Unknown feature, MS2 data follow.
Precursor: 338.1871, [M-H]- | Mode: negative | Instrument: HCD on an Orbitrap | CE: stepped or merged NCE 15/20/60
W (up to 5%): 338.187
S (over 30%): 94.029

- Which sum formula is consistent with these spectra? C20H25N3O2
- Structural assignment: Cc1cc(C)cc(NC(=O)N2CCCC(COc3ccncc3)C2)c1
